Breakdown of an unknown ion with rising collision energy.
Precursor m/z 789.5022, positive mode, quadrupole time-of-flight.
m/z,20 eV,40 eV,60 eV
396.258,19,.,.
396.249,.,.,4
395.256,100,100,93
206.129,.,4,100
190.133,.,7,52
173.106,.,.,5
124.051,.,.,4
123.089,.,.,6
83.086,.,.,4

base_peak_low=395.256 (C22H31N6O+); base_peak_high=206.129 (C11H16N3O+)
Question: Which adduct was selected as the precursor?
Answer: [2M+H]+
Question: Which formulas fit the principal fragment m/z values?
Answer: 395.256 C22H31N6O+, 206.129 C11H16N3O+, 190.133 C11H16N3+
Question: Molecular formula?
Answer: C22H30N6O
Question: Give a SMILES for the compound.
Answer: Cn1cc(NC(=O)N2C3C=C(c4ccnn4C)CC2CC3)c(C2CCCCC2)n1
